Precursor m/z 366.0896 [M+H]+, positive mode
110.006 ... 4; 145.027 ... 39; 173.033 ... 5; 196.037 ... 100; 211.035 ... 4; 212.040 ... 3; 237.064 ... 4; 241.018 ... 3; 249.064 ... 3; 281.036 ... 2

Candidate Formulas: C12H9F6N7 (-0.1 ppm), C19H15N3O3S (-3.0 ppm), C17H14F3N3OS (+3.7 ppm), C16H25Cl2NS2 (+4.9 ppm), C15H14F2N5O2P (-8.2 ppm); 130 CHNOPSFCl formulas within 10 ppm
Formula: C17H14F3N3OS
Fragments: 145.027 C7H4F3+
Groups: amide; benzene ring; thiophene; pyrazole; trifluoromethyl
Smiles: Cc1nn(-c2cccc(C(F)(F)F)c2)c2sc(C(=O)NC3CC3)cc12
Instrument: Bruker timsTOF Pro 2
Collision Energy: 60 eV
Ccs: 185.2
